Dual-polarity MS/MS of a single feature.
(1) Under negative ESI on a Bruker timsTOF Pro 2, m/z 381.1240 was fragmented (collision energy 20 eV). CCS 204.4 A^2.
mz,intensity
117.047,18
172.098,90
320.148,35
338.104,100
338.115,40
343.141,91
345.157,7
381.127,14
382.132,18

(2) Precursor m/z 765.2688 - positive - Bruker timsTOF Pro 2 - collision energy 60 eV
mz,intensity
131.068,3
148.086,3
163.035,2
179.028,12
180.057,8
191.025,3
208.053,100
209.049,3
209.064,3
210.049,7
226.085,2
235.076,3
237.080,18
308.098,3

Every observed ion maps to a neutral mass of 382.1313 from 381.1240 as [M-H]-, 382.1308 from 765.2688 as [2M+H]+.
- Candidate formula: C19H19ClN6O
- Annotate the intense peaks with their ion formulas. from the [2M+H]+ precursor, 237.080 C12H14ClN2O+, 208.053 C11H11ClNO+, 180.057 C10H11ClN+
- Structure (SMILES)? O=C(NCc1nnnn1-c1ccccc1)C1CNCC1c1ccc(Cl)cc1
